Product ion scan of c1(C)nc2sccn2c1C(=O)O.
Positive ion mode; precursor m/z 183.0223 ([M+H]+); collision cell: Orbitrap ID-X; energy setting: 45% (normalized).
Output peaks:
#1 m/z 183.0222 (I=410) <C7H7N2O2S+>
#2 m/z 139.0322 (I=999) <C6H7N2S+>
#3 m/z 138.0244 (I=48) <C6H6N2S+>
#4 m/z 137.0166 (I=89) <C6H5N2S+>
#5 m/z 112.0212 (I=121)
#6 m/z 98.0055 (I=60)
#7 m/z 95.0600 (I=622)
#8 m/z 58.9947 (I=79)
